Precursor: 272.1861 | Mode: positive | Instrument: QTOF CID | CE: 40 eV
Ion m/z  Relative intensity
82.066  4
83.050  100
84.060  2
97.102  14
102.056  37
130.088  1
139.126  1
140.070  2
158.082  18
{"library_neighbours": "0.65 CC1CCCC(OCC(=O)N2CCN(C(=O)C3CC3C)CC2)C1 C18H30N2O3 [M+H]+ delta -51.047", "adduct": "[M+H]+", "formula": "C14H25NO4", "precursor_ion": "C14H26NO4+", "fragments": "158.082 C7H12NO3+, 102.056 C4H8NO2+, 83.050 C5H7O+", "smiles": "CC1CCC(OCC(=O)NC(C)C(C)C(=O)O)CC1"}
